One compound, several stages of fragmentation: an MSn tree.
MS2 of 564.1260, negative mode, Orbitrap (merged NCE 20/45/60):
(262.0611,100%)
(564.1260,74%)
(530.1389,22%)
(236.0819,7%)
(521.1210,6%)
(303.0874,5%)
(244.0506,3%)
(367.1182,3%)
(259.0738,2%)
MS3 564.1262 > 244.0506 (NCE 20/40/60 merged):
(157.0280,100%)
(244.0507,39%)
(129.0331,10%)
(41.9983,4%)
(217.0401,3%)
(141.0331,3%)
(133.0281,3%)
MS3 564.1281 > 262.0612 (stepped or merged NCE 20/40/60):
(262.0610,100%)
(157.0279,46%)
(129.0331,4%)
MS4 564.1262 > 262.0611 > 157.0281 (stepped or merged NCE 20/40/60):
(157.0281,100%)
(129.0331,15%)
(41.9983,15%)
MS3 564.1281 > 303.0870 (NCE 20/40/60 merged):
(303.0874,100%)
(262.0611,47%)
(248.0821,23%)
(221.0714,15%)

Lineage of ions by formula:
C29H22N7O2S2- -(C14H16N4OS2)-> C15H6N3O-
C29H22N7O2S2- -(C14H14N4S2)-> C15H8N3O2- -(C7H5O)-> C8H3N3O-
Note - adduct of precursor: [M-H]-
What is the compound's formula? C29H23N7O2S2
Deduced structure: O=C(c1ccccc1)c1ccc2nc(NC(=O)c3csc(C4CCN(c5ncnc6ccsc56)CC4)n3)[nH]c2c1
